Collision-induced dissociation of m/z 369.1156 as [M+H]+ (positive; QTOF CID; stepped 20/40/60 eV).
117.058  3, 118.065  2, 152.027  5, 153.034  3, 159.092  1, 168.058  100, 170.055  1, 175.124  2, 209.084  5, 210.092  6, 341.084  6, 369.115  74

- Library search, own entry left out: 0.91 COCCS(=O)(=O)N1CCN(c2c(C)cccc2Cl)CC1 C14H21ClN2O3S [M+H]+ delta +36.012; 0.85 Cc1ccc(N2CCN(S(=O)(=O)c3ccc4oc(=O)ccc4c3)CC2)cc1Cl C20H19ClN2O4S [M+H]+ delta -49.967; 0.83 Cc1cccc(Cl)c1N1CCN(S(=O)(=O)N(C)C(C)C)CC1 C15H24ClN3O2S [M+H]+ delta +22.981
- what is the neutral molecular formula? C16H21ClN4O2S
- Mass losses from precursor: C2H4 (ethylene) to 341.084
- Give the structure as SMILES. CCn1nccc1S(=O)(=O)N1CCN(c2c(C)cccc2Cl)CC1
